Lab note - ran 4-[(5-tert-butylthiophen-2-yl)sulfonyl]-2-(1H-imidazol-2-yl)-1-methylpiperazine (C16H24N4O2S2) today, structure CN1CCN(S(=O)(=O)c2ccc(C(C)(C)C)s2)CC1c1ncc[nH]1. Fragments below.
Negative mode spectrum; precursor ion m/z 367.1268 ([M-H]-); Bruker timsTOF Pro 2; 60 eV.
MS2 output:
77.9664/121 80.0385/89 81.0470/37 106.0422/33 107.0499/308 122.0730/289 139.0590/1000 165.1143/27 218.0319/72
